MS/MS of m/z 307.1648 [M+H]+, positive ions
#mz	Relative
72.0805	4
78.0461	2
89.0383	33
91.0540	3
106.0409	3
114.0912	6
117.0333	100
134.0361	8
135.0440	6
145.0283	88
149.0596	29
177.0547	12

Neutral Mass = 306.1580
Candidate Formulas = C16H22N2O4 (-1.4 ppm), C17H23FN2S (+3.0 ppm), C15H25F2O2P (+4.9 ppm); 12 CHNOPSFCl formulas within 5 ppm
Formula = C16H22N2O4
Precursor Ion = C16H23N2O4+
Diagnostic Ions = 177.0547 = feruloyl acylium, 91.0540 = benzyl/tropylium
Class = Hydroxycinnamic acids and derivatives
Groups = amide, phenol, methoxy, benzene ring
Smiles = COc1cc(C=CC(=O)NCCCCNC(C)=O)ccc1O
Instrument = Orbitrap ID-X
Collision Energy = NCE 60%
